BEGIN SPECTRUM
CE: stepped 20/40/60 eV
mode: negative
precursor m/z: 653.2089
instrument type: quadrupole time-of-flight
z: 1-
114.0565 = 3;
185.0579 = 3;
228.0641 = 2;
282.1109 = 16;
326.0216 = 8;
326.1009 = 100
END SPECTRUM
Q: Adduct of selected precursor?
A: [2M-H]-
Q: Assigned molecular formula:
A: C16H16F3NO3
Q: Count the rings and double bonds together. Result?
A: 8
Q: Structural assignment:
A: O=C(O)C1CCN(C(=O)C2CC2c2ccccc2C(F)(F)F)C1
